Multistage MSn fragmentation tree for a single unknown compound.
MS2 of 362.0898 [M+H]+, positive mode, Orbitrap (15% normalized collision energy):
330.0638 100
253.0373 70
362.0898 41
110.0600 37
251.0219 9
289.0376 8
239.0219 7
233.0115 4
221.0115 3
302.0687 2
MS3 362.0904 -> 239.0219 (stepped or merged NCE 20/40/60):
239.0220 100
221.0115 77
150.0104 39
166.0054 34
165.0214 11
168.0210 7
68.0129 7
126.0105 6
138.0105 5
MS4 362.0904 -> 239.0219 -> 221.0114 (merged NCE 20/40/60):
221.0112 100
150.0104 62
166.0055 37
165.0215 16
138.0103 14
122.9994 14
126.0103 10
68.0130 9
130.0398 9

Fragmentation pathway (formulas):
C17H17ClN3O4+ -(C7H9NO)-> C10H8ClN2O3+ -(H2O)-> C10H6ClN2O2+
- Elemental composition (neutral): C17H16ClN3O4
- SMILES: COC(=O)c1c(NCc2c(C)noc2C)c2cccc(Cl)c2[nH]c1=O
